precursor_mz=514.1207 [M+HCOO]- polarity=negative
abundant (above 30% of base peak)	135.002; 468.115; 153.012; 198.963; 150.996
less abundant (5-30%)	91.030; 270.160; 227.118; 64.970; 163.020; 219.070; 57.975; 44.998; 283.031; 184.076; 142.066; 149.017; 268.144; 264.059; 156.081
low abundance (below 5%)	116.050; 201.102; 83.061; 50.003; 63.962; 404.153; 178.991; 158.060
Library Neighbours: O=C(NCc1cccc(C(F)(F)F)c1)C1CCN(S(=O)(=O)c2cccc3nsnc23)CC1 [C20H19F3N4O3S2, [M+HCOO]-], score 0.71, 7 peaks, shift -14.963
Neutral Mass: 469.1242
Formula: C22H23N5O3S2
Precursor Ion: C23H24N5O5S2-
Fragments: 468.115 C22H22N5O3S2-; 283.031 C10H11N4O2S2-; 198.963 C6H3N2O2S2-; 135.002 C6H3N2S-; 116.050 C8H6N-; 91.030 C5H3N2-; 64.970 HO2S-; 57.975 CNS-
Rdbe: 14
Smiles: O=C(CCCc1c[nH]c2ccccc12)N1CCN(S(=O)(=O)c2cccc3nsnc23)CC1
Name: 1-[4-(2,1,3-benzothiadiazol-4-ylsulfonyl)piperazin-1-yl]-4-(1H-indol-3-yl)butan-1-one
Instrument: Orbitrap ID-X, MSn scans merged into one pseudo-MS2
Collision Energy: merged NCE 15/20/40/60
